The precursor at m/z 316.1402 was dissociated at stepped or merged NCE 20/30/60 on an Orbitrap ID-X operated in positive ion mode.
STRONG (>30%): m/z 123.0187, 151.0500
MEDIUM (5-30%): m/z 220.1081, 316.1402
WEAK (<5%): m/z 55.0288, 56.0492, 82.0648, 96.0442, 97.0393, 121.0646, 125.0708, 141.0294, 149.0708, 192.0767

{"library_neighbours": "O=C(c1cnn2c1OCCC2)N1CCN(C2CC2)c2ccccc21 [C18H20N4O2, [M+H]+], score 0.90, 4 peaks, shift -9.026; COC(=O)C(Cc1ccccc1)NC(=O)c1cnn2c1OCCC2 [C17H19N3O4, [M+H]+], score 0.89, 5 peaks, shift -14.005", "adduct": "[M+H]+", "candidate_formulas": "C13H19F2N5S (0.0 ppm), C15H17N5O3 (-0.7 ppm), C10H17F4N5O2 (+3.4 ppm), C10H26ClN5S2 (+3.5 ppm), C12H23F2NO4S (+4.2 ppm); 19 CHNOPSFCl formulas within 5 ppm", "formula": "C15H17N5O3", "fragments": "220.1081 C11H14N3O2+; 151.0500 C7H7N2O2+; 123.0187 C5H3N2O2+; 55.0288 C2H3N2+", "smiles": "O=C(c1cnn2c1OCCC2)N1CCC(Oc2cccnn2)C1"}
